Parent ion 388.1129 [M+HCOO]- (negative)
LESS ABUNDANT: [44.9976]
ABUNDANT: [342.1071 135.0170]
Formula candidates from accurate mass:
C15H16F3N3O3 (+0.9 ppm), C8H16F3N9OS (-1.1 ppm), C13H13N9O3 (+1.6 ppm); 37 CHNOPSFCl formulas within 5 ppm
Give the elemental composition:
C15H16F3N3O3
What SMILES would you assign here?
COc1cc(OC)cc(C(=O)NCCn2ccc(C(F)(F)F)n2)c1
MS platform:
Orbitrap ID-X
Energy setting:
NCE 20
